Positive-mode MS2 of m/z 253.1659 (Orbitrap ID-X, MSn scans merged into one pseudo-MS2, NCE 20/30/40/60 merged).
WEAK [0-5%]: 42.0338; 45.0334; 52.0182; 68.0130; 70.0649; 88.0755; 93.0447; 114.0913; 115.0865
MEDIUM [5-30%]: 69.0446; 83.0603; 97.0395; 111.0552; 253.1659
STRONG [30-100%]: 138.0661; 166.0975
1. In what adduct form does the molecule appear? [M+H]+
2. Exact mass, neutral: 252.1586
3. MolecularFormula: C12H20N4O2
4. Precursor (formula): C12H21N4O2+
5. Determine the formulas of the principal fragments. 166.0975 C8H12N3O+, 138.0661 C6H8N3O+, 111.0552 C5H7N2O+, 97.0395 C4H5N2O+, 93.0447 C5H5N2+, 83.0603 C4H7N2+, 70.0649 C4H8N+, 69.0446 C3H5N2+
6. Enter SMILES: CCn1ccnc(N2CCN(CCO)CC2)c1=O
